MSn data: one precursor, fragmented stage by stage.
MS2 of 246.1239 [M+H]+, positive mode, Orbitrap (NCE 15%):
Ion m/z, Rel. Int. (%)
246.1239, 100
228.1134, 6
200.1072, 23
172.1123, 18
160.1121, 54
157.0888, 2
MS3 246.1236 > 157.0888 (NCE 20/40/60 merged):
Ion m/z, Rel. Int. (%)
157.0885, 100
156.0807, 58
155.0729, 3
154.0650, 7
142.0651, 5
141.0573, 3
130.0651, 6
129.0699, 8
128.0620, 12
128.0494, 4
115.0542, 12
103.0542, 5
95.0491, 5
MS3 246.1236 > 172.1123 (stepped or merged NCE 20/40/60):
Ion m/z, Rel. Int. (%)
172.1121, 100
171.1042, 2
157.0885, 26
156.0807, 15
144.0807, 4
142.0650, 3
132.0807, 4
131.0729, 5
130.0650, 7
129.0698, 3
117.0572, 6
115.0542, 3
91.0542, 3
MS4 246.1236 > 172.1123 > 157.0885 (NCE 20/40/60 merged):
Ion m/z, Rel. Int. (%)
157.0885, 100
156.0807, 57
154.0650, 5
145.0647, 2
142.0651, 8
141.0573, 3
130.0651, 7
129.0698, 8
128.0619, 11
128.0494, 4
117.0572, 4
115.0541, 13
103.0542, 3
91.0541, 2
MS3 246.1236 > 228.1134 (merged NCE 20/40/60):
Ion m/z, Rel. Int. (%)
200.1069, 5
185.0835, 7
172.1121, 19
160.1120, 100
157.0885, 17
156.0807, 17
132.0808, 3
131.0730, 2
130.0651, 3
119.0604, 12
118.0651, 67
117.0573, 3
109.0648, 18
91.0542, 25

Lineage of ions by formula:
C13H16N3O2+ -(H2O)-> C13H14N3O+
1. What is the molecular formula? C13H15N3O2
2. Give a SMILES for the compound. Cc1ccc(-n2nnc(C(=O)O)c2C(C)C)cc1
